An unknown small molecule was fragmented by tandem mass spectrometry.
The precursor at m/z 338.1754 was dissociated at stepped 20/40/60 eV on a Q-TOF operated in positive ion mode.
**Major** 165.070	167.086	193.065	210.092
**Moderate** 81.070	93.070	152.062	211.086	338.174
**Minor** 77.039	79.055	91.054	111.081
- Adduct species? [M+H]+
- Determine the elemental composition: C21H23NO3
- Compound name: N-[4-(2-hydroxyethyl)oxan-4-yl]-9H-fluorene-2-carboxamide
- Canonical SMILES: O=C(NC1(CCO)CCOCC1)c1ccc2c(c1)Cc1ccccc1-2
